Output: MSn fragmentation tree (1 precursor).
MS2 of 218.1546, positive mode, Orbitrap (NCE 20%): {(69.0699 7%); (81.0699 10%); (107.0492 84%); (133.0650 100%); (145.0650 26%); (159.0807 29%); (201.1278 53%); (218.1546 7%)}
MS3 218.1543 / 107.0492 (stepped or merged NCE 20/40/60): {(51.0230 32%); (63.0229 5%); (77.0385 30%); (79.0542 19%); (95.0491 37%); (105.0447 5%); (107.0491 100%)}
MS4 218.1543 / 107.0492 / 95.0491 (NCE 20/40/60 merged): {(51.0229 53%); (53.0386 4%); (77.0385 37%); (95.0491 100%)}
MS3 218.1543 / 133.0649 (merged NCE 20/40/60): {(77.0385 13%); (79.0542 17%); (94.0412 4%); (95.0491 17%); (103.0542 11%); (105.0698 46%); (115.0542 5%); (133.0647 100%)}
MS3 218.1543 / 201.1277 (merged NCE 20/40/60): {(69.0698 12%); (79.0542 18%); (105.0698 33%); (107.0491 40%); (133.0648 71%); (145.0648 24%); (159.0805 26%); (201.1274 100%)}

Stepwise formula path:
C14H20NO+, minus C7H13N gives C7H7O+, minus C gives C6H7O+
C14H20NO+, minus C5H11N gives C9H9O+
C14H20NO+, minus H3N gives C14H17O+
{"adduct": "[M+H-H2O]+", "formula": "C14H21NO2", "class": "Organooxygen compounds / Alcohols and polyols", "smiles": "NCC(c1ccc(O)cc1)C1(O)CCCCC1"}
